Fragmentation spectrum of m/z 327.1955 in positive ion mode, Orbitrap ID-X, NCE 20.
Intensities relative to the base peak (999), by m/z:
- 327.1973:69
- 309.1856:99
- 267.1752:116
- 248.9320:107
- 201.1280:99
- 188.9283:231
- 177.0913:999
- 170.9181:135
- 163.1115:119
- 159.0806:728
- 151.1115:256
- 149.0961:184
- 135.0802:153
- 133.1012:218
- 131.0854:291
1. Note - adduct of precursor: [M+H]+
2. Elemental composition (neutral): C21H26O3
3. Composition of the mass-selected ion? C21H27O3+
4. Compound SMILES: c1(C)c(C)c(OC)cc(C)c1C=CC(C)=CC=CC(C)=CC(=O)O
5. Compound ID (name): Acitretin
